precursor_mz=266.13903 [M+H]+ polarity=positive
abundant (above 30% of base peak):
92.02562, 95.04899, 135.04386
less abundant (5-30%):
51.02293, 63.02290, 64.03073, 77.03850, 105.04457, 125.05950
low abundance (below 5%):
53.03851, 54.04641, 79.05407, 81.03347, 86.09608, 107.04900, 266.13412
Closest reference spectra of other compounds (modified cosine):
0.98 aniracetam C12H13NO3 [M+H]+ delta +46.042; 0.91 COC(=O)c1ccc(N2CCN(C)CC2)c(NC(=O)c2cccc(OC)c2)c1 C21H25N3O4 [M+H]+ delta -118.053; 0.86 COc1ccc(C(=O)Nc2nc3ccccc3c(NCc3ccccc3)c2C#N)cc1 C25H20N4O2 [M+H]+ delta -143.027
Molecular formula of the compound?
C14H19NO4
Characteristic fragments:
135.04386 = methylenedioxybenzyl or methoxybenzoyl, 86.09608 = leucine/isoleucine immonium, 77.03850 = phenyl
Rings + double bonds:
6
What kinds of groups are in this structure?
carboxylic acid; amide; methoxy; benzene ring
Candidate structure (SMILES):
COc1ccc(C(=O)NC(CC(C)C)C(=O)O)cc1
Compound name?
(2R)-2-[(4-methoxyphenyl)formamido]-4-methylpentanoic acid
MS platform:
Orbitrap ID-X, MSn scans merged into one pseudo-MS2
Collision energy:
stepped or merged NCE 15/20/40/60
